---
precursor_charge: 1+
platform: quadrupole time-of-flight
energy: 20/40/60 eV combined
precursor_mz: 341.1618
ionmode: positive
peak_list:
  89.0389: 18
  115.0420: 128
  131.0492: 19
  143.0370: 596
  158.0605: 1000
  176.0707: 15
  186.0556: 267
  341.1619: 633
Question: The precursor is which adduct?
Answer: [M+H]+
Question: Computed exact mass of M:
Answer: 340.1535
Question: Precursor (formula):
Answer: C18H21N4O3+
Question: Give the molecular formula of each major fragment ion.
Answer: 186.0556 C11H8NO2+; 158.0605 C10H8NO+; 115.0420 C8H5N+
Question: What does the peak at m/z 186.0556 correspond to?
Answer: C11H8NO2+
Question: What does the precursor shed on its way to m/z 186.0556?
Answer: C7H13N3O
Question: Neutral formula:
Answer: C18H20N4O3
Question: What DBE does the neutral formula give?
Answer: 11
Question: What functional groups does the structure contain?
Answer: amide; methoxy; urea; benzene ring; pyridine; piperidine
Question: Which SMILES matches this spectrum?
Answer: COc1nc(C(=O)N2CCC3C(C2)NC(=O)N3C)cc2ccccc12
Question: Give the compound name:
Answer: (3aR,7aS)-5-(1-methoxyisoquinoline-3-carbonyl)-1-methyl-octahydro-1H-imidazo[4,5-c]pyridin-2-one
